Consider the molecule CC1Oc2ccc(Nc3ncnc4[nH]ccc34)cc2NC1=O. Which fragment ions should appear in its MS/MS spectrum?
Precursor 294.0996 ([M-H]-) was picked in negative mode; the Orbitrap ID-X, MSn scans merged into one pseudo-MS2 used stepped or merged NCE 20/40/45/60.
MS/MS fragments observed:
89.0145	5
91.0301	20	C5H3N2-
116.0255	41	C6H2N3-
131.0363	10	C6H3N4-
132.0441	37	C6H4N4-
133.0519	5	C6H5N4-
146.0360	5
156.0567	5
183.0675	9
193.0519	14	C11H5N4-
194.0598	5	C11H6N4-
210.0784	11	C11H8N5-
211.0624	47
221.0469	21	C12H5N4O-
222.0547	100
223.0627	5	C12H7N4O-
237.0656	5
238.0732	57	C12H8N5O-
251.0935	8	C14H11N4O-
294.0998	99	C15H12N5O2-
